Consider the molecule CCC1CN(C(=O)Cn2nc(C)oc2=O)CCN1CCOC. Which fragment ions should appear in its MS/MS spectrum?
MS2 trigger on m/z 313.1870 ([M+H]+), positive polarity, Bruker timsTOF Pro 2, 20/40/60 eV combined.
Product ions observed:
123.092;10 <C7H11N2+>
137.072;3 <C7H9N2O+>
197.165;4 <C11H21N2O+>
198.124;4 <C9H16N3O2+>
238.119;12 <C11H16N3O3+>
242.114;9 <C10H16N3O4+>
281.161;13 <C13H21N4O3+>
313.187;100 <C14H25N4O4+>
Collision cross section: 167.7
